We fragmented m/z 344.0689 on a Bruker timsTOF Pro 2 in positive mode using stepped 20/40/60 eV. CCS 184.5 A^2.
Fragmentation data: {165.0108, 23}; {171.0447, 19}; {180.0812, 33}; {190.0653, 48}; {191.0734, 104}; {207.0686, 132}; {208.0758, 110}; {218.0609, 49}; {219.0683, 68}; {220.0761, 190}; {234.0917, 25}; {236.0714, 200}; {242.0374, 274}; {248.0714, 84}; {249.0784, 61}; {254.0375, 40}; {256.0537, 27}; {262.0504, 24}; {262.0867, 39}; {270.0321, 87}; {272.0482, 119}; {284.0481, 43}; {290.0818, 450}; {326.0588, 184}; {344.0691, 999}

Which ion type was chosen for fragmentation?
[M+H]+
Uncharged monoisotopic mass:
343.0611
Which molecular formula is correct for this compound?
C18H14ClNO4
Which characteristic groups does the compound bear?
carboxylic acid, benzene ring
Resolved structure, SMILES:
O=C(O)CCOc1cccc(C=C(Cl)c2nc3ccccc3o2)c1
Proper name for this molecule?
3-{3-[2-(1,3-benzoxazol-2-yl)-2-chloroethenyl]phenoxy}propanoic acid
